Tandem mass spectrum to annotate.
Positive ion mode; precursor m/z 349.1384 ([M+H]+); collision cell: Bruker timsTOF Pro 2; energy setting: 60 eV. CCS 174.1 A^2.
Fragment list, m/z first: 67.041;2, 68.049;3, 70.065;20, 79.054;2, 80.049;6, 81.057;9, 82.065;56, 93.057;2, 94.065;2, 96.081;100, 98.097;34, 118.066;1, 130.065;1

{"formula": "C18H21FN2O2S", "smiles": "CN1CCC(N(c2ccccc2)S(=O)(=O)c2cccc(F)c2)CC1", "name": "3-fluoro-N-(1-methylpiperidin-4-yl)-N-phenylbenzene-1-sulfonamide"}
